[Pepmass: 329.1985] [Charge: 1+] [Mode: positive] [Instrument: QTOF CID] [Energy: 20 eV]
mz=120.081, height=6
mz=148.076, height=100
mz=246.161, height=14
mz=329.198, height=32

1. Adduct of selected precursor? [M+H]+
2. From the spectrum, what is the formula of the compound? C18H24N4O2
3. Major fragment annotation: 246.161 C14H20N3O+, 148.076 C9H10NO+, 120.081 C8H10N+
4. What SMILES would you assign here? Cc1cc(CN2CCN(C(=O)c3cccc(N(C)C)c3)CC2)no1
